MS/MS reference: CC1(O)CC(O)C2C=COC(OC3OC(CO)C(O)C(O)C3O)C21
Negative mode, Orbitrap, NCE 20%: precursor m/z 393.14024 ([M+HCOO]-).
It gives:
<mzs>44.99765 121.06519 127.03935 149.05994 161.04465 167.07042 347.13370 393.13943</mzs>
<intensities>100 2 2 7 4 22 30 31</intensities>
<assignment>"CHO2-" "C8H9O-" "C6H7O3-" "C9H9O2-" "C6H9O5-" "C9H11O3-" "C15H23O9-" ""</assignment>
